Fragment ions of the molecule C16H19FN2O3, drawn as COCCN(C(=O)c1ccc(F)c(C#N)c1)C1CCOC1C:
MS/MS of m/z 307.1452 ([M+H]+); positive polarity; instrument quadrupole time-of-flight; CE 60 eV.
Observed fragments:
strong (>30%): 100.0189 120.0251 148.0261
medium (5-30%): 99.0114
weak (<5%): 93.0142 138.0355
